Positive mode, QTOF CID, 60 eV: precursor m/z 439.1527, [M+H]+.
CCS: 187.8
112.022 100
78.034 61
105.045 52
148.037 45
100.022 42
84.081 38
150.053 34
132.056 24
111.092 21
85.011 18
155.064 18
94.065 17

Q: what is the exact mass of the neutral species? 438.1450. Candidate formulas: C19H21F3N6OS (+1.0 ppm), C19H31ClO7S (-5.7 ppm), C24H20F6O (+8.2 ppm), C12H29Cl2FN8O2S (-9.4 ppm); 249 CHNOPSFCl formulas within 10 ppm. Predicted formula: C19H21F3N6OS. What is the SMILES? CN(C)Cc1cnc(CN2CCC(c3nc(-c4ccccn4)no3)(C(F)(F)F)C2)s1.
